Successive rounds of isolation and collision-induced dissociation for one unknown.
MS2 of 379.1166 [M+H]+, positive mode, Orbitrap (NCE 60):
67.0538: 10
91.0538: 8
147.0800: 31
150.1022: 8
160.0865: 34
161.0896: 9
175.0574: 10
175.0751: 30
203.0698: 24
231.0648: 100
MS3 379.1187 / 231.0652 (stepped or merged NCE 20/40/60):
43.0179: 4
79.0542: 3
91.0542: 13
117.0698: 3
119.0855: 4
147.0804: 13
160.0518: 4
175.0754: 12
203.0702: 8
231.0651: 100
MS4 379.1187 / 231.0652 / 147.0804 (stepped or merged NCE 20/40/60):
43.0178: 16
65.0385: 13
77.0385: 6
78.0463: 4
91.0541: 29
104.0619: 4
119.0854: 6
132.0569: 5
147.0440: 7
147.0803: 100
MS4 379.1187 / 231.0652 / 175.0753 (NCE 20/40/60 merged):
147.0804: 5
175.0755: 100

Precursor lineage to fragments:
C22H19O6+, minus C9H8O2 gives C13H11O4+, minus C2O2 gives C11H11O2+
What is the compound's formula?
C22H18O6
Structural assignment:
c12c(C)cc3oc(=O)c(C)c(C)c3c1OC(c1ccc3c(c1)OCO3)CC2=O
